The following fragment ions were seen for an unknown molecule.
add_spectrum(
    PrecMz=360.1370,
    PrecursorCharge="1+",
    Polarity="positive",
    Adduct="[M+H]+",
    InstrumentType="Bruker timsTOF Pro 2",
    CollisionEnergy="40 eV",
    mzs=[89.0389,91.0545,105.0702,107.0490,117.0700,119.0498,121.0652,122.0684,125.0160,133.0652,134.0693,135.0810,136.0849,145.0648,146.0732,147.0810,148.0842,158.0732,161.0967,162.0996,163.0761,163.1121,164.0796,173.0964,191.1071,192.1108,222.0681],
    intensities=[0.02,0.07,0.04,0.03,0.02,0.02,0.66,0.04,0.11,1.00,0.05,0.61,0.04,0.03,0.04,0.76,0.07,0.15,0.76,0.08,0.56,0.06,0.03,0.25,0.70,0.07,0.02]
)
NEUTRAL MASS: 359.1288
FRAGMENTS: 191.1071 C12H15O2+, 173.0964 C12H13O+, 163.0761 C10H11O2+, 161.0967 C11H13O+, 147.0810 C10H11O+, 135.0810 C9H11O+, 133.0652 C9H9O+, 121.0652 C8H9O+
FORMULA: C20H22ClNO3
GROUPS: amide, methoxy, benzene ring, aryl chloride
SMILES: COc1ccc(C2(C(=O)NCc3ccccc3Cl)CCOCC2)cc1
